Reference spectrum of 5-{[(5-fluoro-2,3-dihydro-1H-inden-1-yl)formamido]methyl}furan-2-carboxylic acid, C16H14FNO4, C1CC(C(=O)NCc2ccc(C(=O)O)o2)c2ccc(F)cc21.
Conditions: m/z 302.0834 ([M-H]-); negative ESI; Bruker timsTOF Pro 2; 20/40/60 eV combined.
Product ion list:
major [> 30 %]: 96.046 258.094
moderate [5–30 %]: 178.068
minor [≤ 5 %]: 81.022 135.062
Ion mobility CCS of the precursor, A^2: 171.5
